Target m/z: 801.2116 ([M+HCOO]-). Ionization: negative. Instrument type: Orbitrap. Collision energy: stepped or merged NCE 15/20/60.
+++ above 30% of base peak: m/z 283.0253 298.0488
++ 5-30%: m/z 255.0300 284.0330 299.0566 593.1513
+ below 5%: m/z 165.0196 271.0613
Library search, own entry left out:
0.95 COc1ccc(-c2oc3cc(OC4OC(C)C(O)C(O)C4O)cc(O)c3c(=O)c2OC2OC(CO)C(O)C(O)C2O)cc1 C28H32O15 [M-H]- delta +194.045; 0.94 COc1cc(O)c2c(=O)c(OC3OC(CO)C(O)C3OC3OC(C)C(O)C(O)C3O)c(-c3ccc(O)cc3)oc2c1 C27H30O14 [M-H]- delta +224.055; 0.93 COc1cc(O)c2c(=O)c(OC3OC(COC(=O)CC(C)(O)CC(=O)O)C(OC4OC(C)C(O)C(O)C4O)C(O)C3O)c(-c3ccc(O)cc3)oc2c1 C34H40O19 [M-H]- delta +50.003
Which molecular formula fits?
C33H40O20
Please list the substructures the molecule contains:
phenol; alcohol; methoxy; glycoside; benzene ring
Tentative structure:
OC1C(CO)OC(Oc2ccc(-c3oc4cc(OC)cc(O)c4c(=O)c3OC3OC(CO)C(O)C(O)C3OC3OCC(O)(CO)C3O)cc2)C(O)C1O
Chemical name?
Complanatoside b
Anyone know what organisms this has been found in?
Astragalus complanatus
